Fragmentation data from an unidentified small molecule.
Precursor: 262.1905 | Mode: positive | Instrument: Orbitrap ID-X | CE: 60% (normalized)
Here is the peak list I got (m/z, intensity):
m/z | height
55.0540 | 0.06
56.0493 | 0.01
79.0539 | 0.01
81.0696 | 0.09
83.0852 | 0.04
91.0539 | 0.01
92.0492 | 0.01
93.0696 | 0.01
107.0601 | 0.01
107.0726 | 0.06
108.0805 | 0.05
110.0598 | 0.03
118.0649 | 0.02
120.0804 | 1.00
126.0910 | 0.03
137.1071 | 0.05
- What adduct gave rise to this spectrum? [M+H]+
- Give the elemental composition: C15H23N3O
- Elucidated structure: Cc1ccncc1CCNC(=O)C1CCC(N)CC1
